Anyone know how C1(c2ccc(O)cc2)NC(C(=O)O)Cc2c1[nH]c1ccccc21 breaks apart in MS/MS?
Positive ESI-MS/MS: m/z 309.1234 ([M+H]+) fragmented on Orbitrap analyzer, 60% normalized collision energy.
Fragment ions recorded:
strong (>30%): 234.0912 [C16H12NO+] 236.1069 [C16H14NO+] 218.0964 [C16H12N+] 206.0964 [C15H12N+]
medium (5-30%): 220.0757 [C15H10NO+] 217.0886 [C16H11N+] 221.0835 [C15H11NO+] 107.0491 [C7H7O+] 142.0651 [C10H8N+] 204.0808 [C15H10N+] 115.0542 [C9H7+] 143.0729 [C10H9N+] 74.0235 [C2H4NO2+] 193.0886 [C14H11N+] 222.0913 [C15H12NO+] 216.0809 [C16H10N+] 130.0651 [C9H8N+] 91.0542 [C7H7+] 118.0651 [C8H8N+] 119.0491 [C8H7O+]
